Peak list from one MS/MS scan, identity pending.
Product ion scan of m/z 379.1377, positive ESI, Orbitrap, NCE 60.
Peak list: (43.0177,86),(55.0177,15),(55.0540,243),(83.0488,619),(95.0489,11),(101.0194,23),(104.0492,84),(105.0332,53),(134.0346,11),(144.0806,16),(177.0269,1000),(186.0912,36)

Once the [M+H]+ adduct is accounted for, M = 379.1377 - 1.0073 = 378.1304 Da.
Taking C18H17F3N4O2 from the 64 candidates at 5 ppm (+0.2 ppm error, RDBE 11).
Explaining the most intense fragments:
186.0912 C12H12NO+, loss of C6H6F3N3O
177.0269 C6H4F3N2O+, loss of C12H14N2O
43.0177 C2H3O+, loss of C16H15F3N4O
Proposed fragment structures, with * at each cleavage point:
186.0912 *CCc1nc(-c2ccccc2)oc1C
177.0269 *C(=O)c1cn(C)nc1C(F)(F)F
These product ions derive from n1c(C(F)(F)F)c(C(=O)NCCc2nc(-c3ccccc3)oc2C)cn1C, molecular formula C18H17F3N4O2.
